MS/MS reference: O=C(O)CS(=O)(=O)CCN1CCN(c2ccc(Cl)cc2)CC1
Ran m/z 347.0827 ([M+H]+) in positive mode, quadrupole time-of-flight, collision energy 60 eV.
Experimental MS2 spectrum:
70.067; 21 C4H8N+ / 111.000; 144 C6H4Cl+ / 118.066; 175 C8H8N+ / 119.073; 131 C8H9N+ / 130.066; 35 C9H8N+ / 131.073; 27 C9H9N+ / 138.011; 377 C7H5ClN+ / 154.043; 999 C8H9ClN+ / 166.043; 151 C9H9ClN+ / 174.116; 21 C11H14N2+ / 179.038; 39 C6H11O4S+ / 194.061; 100
CCS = 181.0
